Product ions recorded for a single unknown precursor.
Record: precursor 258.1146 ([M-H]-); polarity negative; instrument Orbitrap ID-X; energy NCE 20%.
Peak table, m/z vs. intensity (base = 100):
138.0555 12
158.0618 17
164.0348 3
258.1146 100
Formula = C12H18FNO4
Smiles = CC(C)(C)OC(=O)N1C2CC(F)C(C2)C1C(=O)O
